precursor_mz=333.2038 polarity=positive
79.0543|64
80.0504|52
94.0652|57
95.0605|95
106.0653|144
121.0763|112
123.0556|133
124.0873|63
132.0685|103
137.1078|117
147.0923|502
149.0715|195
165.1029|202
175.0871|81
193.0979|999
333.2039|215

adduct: [M+H]+
neutral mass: 332.1961
formula: C16H24N6O2
smiles: n1(C)cc(C(=O)NC(C)c2n[nH]c(CC)n2)c(C2CCOCC2)n1
instrument: Bruker timsTOF Pro 2
collision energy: 20/40/60 eV combined
ccs: 184.0
